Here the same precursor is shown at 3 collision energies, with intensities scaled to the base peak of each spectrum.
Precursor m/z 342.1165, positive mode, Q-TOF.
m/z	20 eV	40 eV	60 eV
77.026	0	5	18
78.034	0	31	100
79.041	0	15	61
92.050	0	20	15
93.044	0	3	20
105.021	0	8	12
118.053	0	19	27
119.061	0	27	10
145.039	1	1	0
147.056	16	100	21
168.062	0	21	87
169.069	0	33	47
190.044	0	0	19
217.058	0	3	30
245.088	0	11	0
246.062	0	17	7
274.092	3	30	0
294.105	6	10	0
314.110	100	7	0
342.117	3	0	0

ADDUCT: [M+H]+
FRAGMENTS: 274.092 C13H10F2N5+, 245.088 C14H11F2N2+, 217.058 C12H7F2N2+, 169.069 C9H9F2N+, 168.062 C9H8F2N+, 147.056 C8H7N2O+, 119.061 C7H7N2+, 93.044 C5H5N2+
FORMULA: C17H13F2N5O
SMILES: c1c(F)c(F)cc2c1CCCN2C(=O)c1cncc(-n2ccnn2)c1
